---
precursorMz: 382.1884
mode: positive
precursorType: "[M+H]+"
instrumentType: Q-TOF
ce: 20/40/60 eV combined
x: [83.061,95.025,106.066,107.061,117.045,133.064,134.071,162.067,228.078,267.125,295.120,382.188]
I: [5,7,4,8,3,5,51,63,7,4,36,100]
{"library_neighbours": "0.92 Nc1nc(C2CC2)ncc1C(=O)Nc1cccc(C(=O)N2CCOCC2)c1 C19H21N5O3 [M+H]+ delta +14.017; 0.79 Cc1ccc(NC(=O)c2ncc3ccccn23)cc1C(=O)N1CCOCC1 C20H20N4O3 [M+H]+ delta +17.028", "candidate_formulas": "C20H23N5O3 (+2.7 ppm), C18H20FN9 (-3.8 ppm), C17H27ClF3N3O (+4.3 ppm), C14H27F4NO6 (+9.6 ppm), C20H28FNO3S (+9.8 ppm); 58 CHNOPSFCl formulas within 10 ppm", "formula": "C20H23N5O3", "fragments": "295.120 C16H15N4O2+, 162.067 C8H8N3O+, 134.071 C7H8N3+", "groups": "amide; benzene ring; morpholine; pyrimidine", "name": "4-amino-2-cyclopropyl-N-[4-methyl-3-(morpholine-4-carbonyl)phenyl]pyrimidine-5-carboxamide", "smiles": "Cc1ccc(NC(=O)c2cnc(C3CC3)nc2N)cc1C(=O)N1CCOCC1"}
